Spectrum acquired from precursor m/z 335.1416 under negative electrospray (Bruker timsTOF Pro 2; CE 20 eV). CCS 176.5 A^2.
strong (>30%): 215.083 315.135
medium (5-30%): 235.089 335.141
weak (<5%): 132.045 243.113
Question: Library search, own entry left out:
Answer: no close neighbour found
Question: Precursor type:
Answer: [M-H]-
Question: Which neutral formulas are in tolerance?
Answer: C17H21FN2O4 (+1.0 ppm), C15H26FO5P (-3.9 ppm), C7H23Cl2FN10 (+6.1 ppm), C16H24F3O2P (+6.8 ppm); 51 CHNOPSFCl formulas within 10 ppm
Question: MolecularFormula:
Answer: C17H21FN2O4
Question: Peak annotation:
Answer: 315.135 C17H19N2O4-; 235.089 C12H12FN2O2-; 215.083 C12H11N2O2-
Question: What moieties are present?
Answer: ester; amide; benzene ring; aryl fluoride
Question: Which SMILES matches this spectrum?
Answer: CCOC(=O)CCN(C(=O)c1ccc(F)c(NC(C)=O)c1)C1CC1
Question: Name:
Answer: ethyl 3-[N-cyclopropyl-1-(3-acetamido-4-fluorophenyl)formamido]propanoate
